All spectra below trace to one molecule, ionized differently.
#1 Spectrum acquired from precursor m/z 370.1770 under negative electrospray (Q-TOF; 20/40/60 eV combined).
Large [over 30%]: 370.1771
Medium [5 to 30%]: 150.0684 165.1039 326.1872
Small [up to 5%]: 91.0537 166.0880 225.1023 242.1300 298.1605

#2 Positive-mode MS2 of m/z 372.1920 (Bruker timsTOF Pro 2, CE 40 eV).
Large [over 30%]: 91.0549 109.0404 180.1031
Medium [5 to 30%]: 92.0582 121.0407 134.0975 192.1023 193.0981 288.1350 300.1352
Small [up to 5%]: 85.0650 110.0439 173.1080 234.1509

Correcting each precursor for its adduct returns 371.1843 from 370.1770 as [M-H]-; 371.1847 from 372.1920 as [M+H]+.
FORMULA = C20H25N3O4
FRAGMENTS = from the [M-H]- precursor, 326.1872 C19H24N3O2-, 242.1300 C14H16N3O-, 166.0880 C9H12NO2-, 165.1039 C9H13N2O-, 150.0684 C7H8N3O-
SMILES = Cc1c(C(=O)N(Cc2ccccc2)C(C)C(=O)O)cnn1C1CCOCC1
